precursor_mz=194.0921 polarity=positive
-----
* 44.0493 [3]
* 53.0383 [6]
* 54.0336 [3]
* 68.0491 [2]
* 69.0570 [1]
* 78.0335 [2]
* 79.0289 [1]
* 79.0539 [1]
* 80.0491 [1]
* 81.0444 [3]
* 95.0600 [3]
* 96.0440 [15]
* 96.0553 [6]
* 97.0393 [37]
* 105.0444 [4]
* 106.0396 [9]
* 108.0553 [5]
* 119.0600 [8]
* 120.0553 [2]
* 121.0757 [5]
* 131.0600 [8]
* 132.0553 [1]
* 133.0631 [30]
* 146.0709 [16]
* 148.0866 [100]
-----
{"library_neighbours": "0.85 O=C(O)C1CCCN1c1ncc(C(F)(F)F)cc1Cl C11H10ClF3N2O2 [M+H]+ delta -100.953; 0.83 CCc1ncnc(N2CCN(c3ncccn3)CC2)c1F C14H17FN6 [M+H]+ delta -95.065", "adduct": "[M+H]+", "formula": "C9H11N3O2", "class": "Organic acids and derivatives / Carboxylic acids and derivatives", "smiles": "O=C(O)C1CCCN1c1ncccn1", "instrument": "Orbitrap ID-X", "collision_energy": "NCE 60%"}
